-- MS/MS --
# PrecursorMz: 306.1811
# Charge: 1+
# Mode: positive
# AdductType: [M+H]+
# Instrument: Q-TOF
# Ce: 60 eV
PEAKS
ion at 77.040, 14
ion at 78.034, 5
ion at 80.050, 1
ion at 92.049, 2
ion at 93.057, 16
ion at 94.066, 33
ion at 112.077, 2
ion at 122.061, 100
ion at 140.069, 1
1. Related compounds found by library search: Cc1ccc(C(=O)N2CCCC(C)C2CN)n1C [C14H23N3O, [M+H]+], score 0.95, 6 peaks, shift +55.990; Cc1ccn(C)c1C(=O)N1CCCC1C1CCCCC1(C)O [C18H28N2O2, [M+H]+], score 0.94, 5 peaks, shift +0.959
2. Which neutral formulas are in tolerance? C16H23N3O3 (-0.4 ppm), C11H23F4N3O2 (+3.9 ppm), C12H27N5S2 (+9.9 ppm); 16 CHNOPSFCl formulas within 10 ppm
3. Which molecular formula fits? C16H23N3O3
4. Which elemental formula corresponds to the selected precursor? C16H24N3O3+
5. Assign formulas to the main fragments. 122.061 C7H8NO+, 94.066 C6H8N+, 93.057 C6H7N+, 78.034 C5H4N+, 77.040 C6H5+
6. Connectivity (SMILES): CC(=O)N1CCOC2CCN(C(=O)c3c(C)ccn3C)CC21
